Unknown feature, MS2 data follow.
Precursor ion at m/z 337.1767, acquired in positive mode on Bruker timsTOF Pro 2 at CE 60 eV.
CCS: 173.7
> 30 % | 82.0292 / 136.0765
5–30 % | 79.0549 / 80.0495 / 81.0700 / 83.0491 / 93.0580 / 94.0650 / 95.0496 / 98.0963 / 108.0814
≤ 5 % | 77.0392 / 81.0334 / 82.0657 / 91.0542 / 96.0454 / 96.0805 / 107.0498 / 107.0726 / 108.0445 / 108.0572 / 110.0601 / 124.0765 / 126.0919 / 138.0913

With [M+H]+ as the ion type, we get M = 337.1767 - 1.0073 = 336.1694.
With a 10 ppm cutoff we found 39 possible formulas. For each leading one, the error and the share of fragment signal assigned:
C10H24N8O3S +0.6 ppm, 99%
C18H20N6O -1.3 ppm, 99%
C17H24N2O5 +2.7 ppm, 99%
C15H21FN6O2 -4.7 ppm, 99%
C11H25N6O4P +5.8 ppm, 99%
Tie-break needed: C17H24N2O5 = C18H20N6O on fragment coverage. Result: C17H24N2O5 (+2.7 ppm, RDBE 7).
Observed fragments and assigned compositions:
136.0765 C8H10NO+, loss of C9H15NO4
108.0814 C7H10N+, loss of C10H15NO5
98.0963 C6H12N+, loss of C11H13NO5
95.0496 C6H7O+, loss of C11H18N2O4
82.0292 C4H4NO+, loss of C13H21NO4
81.0700 C6H9+, loss of C11H16N2O5
79.0549 C6H7+, loss of C11H18N2O5
Formula C17H24N2O5 - structure Cc1cc(C2(C(=O)N3CCC(C(=O)O)C(C)C3)CCOCC2)on1.
Why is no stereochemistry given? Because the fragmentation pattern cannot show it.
